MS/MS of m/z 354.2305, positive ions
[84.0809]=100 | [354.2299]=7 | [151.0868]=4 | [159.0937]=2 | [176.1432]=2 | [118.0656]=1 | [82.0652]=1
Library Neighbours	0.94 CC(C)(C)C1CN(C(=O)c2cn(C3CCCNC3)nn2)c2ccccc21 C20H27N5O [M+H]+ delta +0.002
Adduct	[M+NH4]+
Formula	C17H28N4OS
Fragments	84.0809 C5H10N+
Diagnostic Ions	84.0809 = tetrahydropyridinium (piperidine type)
Rdbe	6
Smiles	CC1CN(CC2CCN(c3nnc(C4CC4)s3)CC2)CC(C)O1
Instrument	Bruker timsTOF Pro 2
Collision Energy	stepped 20/40/60 eV
Ccs	186.8
